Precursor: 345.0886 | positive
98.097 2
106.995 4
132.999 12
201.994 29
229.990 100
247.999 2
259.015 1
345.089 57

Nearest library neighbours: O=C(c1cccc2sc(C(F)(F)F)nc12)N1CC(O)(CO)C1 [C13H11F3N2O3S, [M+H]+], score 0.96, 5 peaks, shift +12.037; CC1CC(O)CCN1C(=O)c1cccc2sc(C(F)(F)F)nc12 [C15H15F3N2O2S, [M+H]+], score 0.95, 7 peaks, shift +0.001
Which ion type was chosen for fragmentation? [M+H]+
State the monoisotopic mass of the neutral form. 344.0806
Based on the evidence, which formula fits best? C15H15F3N2O2S
Structure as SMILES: c12nc(C(F)(F)F)sc1cccc2C(=O)N1CCC(CCO)C1
Which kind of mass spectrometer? Bruker timsTOF Pro 2
CE: 20/40/60 eV combined
Collision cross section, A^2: 171.2
